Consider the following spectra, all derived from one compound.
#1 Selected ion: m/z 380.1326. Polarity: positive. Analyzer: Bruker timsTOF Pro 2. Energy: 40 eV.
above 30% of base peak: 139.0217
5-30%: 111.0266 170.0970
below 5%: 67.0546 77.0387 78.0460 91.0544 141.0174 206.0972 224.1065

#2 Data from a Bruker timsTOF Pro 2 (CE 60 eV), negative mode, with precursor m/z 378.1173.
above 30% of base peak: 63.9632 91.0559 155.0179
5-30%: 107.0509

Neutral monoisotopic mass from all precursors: 379.1253 from 380.1326 as [M+H]+; 379.1246 from 378.1173 as [M-H]-.
What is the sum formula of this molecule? C22H21NO3S. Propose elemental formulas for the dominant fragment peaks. from the [M-H]- precursor, 155.0179 C7H7O2S-; 91.0559 C7H7-; 63.9632 O2S-. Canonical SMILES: Cc1ccc(S(=O)(=O)CCC(=O)Nc2ccccc2-c2ccccc2)cc1.
